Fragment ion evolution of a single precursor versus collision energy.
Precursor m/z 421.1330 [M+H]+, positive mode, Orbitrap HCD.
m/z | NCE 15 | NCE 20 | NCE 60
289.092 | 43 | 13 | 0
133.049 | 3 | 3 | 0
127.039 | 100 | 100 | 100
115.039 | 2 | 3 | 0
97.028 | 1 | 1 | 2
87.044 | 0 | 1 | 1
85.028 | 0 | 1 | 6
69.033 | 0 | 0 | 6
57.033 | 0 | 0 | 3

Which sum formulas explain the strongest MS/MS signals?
289.092 C12H17O8+, 127.039 C6H7O3+
Which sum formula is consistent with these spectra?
C17H24O12
Proposed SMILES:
Cc1occc(=O)c1OC1OC(COC2OCC(O)(CO)C2O)C(O)C(O)C1O
